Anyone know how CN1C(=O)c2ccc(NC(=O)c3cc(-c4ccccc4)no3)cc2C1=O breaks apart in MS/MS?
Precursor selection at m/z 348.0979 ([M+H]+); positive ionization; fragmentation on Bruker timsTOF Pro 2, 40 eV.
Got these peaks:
[74.0170, 6] [C6H2+]
[77.0401, 13] [C6H5+]
[91.0552, 9]
[103.0511, 5]
[103.0531, 6]
[104.0514, 5] [C7H6N+]
[104.0585, 5]
[116.0501, 85] [C8H6N+]
[118.0290, 7] [C7H4NO+]
[144.0450, 56] [C9H6NO+]
[146.0619, 9] [C9H8NO+]
[160.0392, 13] [C9H6NO2+]
[174.0191, 27] [C9H4NO3+]
[175.0528, 11]
[177.0662, 9] [C9H9N2O2+]
[187.0483, 9]
[189.0673, 7] [C10H9N2O2+]
[203.0458, 100] [C10H7N2O3+]
Collision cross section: 191.0
